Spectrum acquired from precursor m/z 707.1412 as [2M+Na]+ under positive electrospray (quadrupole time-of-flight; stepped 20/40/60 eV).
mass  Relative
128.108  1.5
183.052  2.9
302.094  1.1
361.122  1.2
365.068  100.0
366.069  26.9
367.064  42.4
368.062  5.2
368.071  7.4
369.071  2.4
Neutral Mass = 342.0771
Formula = C18H15ClN2O3
Precursor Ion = C36H30Cl2N4NaO6+
Groups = carboxylic acid, amide, benzene ring, indole, aryl chloride
Smiles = O=C(O)CC(NC(=O)c1cccc2[nH]ccc12)c1cccc(Cl)c1
Name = 3-(3-chlorophenyl)-3-[(1H-indol-4-yl)formamido]propanoic acid
